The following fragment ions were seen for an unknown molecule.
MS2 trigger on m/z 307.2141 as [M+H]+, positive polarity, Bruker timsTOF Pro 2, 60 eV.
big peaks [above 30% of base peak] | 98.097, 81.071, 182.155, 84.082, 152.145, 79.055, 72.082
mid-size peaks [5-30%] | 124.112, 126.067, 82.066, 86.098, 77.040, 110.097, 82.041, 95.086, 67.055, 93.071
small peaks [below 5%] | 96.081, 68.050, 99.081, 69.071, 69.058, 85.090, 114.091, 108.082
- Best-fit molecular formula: C16H26N4O2
- Structure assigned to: 7,7-dimethyl-9-({5H,6H,8H-[1,2,4]triazolo[3,4-c][1,4]oxazin-3-yl}methyl)-6-oxa-9-azaspiro[4.5]decane
- What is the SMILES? C1CCCC12CN(Cc1nnc3n1CCOC3)CC(C)(C)O2
